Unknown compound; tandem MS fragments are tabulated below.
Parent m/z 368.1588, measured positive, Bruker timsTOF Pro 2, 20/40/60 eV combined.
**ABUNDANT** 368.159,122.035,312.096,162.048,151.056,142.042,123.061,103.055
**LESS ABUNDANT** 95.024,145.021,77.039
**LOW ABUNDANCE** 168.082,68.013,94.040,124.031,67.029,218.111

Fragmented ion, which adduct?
[M+H]+
Best-fit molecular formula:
C18H20F3N3O2
List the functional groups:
amide, benzene ring, pyrazole, aryl fluoride
Compound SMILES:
CC(C)Cn1ncc(C(=O)NC2c3cccc(F)c3OC2C)c1C(F)F
